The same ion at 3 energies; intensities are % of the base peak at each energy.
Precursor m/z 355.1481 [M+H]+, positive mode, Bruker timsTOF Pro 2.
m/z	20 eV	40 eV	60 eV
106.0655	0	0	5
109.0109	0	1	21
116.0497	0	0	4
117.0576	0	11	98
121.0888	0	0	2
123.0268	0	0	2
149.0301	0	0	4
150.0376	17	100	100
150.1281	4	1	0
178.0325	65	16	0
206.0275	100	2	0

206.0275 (C10H8NO2S+) is most intense at low collision energy but is overtaken by 150.0376 (C8H8NS+) at high collision energy.
Fragment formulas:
206.0275 C10H8NO2S+, 178.0325 C9H8NOS+, 150.0376 C8H8NS+, 117.0576 C8H7N+, 109.0109 C6H5S+
State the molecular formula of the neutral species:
C20H22N2O2S
Please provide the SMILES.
CCN(C(=O)CN1C(=O)CSc2ccccc21)c1cc(C)ccc1C
Identified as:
N-(2,5-dimethylphenyl)-N-ethyl-2-(3-oxo-3,4-dihydro-2H-1,4-benzothiazin-4-yl)acetamide
